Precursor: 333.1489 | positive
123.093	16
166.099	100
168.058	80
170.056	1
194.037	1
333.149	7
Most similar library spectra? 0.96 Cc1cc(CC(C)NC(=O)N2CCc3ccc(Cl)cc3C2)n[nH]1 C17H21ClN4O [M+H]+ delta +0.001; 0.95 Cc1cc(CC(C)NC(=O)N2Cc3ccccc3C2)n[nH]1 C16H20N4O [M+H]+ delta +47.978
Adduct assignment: [M+H]+
Possible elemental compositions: C11H23ClF2N4O3 (-3.2 ppm), C17H21ClN4O (+3.7 ppm), C11H22F2N2O7 (+6.4 ppm), C14H25ClN4OS (-6.4 ppm); 58 CHNOPSFCl formulas within 10 ppm
So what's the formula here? C17H21ClN4O
Interpreted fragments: 168.058 C9H11ClN+; 123.093 C7H11N2+
What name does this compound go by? 5-chloro-N-[1-(5-methyl-1H-pyrazol-3-yl)propan-2-yl]-1,2,3,4-tetrahydroisoquinoline-2-carboxamide
Report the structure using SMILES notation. Clc1cccc2c1CCN(C(=O)NC(C)Cc1cc(C)[nH]n1)C2
Instrument: Bruker timsTOF Pro 2
Which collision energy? 20 eV
Collision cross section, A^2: 182.7
